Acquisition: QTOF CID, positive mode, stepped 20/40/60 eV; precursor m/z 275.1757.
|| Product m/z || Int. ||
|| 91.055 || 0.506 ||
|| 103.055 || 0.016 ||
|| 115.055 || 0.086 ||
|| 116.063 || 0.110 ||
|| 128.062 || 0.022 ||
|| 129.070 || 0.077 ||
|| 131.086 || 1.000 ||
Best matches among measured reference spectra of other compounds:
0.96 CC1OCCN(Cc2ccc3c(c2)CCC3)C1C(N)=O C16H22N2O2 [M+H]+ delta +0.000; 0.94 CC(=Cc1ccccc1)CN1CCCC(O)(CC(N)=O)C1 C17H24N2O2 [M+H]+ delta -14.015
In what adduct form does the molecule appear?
[M+H]+
Candidate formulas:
C16H22N2O2 (+1.1 ppm), C11H23ClN6 (+4.2 ppm), C14H27O3P (-5.0 ppm), C15H27ClO2 (-5.6 ppm), C14H21F3N2 (+10.0 ppm); 9 CHNOPSFCl formulas within 10 ppm
Suggest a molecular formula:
C16H22N2O2
Annotated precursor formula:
C16H23N2O2+
Fragment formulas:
131.086 C10H11+, 129.070 C10H9+, 116.063 C9H8+, 115.055 C9H7+, 91.055 C7H7+
Output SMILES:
CC(=Cc1ccccc1)CN1CCOC(C)C1C(N)=O
